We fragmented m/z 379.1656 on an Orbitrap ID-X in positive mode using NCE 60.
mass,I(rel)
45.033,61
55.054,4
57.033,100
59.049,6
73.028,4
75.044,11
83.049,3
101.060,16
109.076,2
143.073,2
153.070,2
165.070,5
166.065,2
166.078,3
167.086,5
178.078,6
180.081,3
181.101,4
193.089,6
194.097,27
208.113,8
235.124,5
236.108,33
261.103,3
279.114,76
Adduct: [M+H]+
Neutral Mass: 378.1580
Candidate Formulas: C22H22N2O4 (+1.0 ppm), C10H25F3N8S2 (-3.3 ppm), C16H23N6O3P (+3.7 ppm), C14H27Cl2F3N4 (+4.9 ppm); 48 CHNOPSFCl formulas within 5 ppm
Formula: C22H22N2O4
Fragments: 279.114 C17H15N2O2+; 101.060 C5H9O2+; 75.044 C3H7O2+; 57.033 C3H5O+; 45.033 C2H5O+
Smiles: O=c1nc(OCC2COCCO2)cc2n1CCc1cc(C#CC3CC3)ccc1-2
